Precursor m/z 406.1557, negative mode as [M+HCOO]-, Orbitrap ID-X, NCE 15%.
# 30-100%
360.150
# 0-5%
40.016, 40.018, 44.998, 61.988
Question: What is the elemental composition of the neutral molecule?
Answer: C17H23N5O2S
Question: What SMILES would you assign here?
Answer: C1CCC(CNS(C)(=O)=O)C1Nc1cc(-c2ccccn2)nc(C)n1
